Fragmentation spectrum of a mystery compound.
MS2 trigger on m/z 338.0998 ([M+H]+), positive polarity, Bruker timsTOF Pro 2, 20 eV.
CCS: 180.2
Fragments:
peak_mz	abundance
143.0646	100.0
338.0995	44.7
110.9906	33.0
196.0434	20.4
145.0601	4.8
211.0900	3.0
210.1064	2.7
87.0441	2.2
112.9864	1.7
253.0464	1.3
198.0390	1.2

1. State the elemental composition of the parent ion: C15H20N3O2S2+
2. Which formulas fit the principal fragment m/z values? 211.0900 C10H15N2OS+; 196.0434 C9H10NO2S+; 143.0646 C6H11N2S+; 110.9906 C5H3OS+
3. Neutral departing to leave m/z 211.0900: C5H5NOS
4. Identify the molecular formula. C15H19N3O2S2
5. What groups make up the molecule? amide, thiophene, thiazole
6. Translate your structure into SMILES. CCc1nc(NC(=O)CCCNC(=O)c2ccsc2)sc1C
7. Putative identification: N-(4-ethyl-5-methyl-1,3-thiazol-2-yl)-4-[(thiophen-3-yl)formamido]butanamide
